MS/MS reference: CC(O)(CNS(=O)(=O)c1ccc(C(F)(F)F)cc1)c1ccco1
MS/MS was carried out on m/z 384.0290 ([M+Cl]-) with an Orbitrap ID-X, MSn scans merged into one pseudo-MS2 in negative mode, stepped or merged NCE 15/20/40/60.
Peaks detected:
145.027; 14 C7H4F3- | 160.038; 14 | 161.022; 13 | 208.989; 26 C7H4F3O2S- | 216.064; 5 | 224.000; 26 C7H5F3NO2S- | 280.026; 20 C10H9F3NO3S- | 348.052; 100 C14H13F3NO4S-
